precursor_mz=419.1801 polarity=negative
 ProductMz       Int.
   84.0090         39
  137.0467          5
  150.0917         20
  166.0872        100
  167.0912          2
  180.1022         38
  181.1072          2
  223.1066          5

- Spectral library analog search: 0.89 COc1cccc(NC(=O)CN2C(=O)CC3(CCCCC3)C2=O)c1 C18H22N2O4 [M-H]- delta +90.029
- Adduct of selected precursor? [M+HCOO]-
- Formula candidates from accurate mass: C18H25F3N2O3 (+0.5 ppm), C14H27N6O4P (-3.3 ppm), C11H28FN6O5P (-6.4 ppm), C18H31ClN2O2S (+6.5 ppm); 74 CHNOPSFCl formulas within 10 ppm
- Chemical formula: C18H25F3N2O3
- Can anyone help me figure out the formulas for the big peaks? 223.1066 C9H14F3N2O-; 180.1022 C10H14NO2-; 166.0872 C9H12NO2-; 150.0917 C9H12NO-; 84.0090 C3H2NO2-
- Structure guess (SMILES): O=C(CN1C(=O)CC2(CCCCC2)C1=O)NC1CCCC(C(F)(F)F)C1
- MS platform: Bruker timsTOF Pro 2
- Which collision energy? 60 eV
- CCS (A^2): 195.4
